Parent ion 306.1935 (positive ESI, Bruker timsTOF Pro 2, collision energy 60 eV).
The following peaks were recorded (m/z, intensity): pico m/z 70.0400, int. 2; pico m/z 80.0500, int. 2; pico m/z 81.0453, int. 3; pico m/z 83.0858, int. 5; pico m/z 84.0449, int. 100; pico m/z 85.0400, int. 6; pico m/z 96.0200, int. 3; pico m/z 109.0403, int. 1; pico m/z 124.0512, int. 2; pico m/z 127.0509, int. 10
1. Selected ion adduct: [M+H]+
2. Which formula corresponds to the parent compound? C15H23N5O2
3. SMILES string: CCn1nncc1C(=O)NC1CC(=O)N(C2CCCCC2)C1
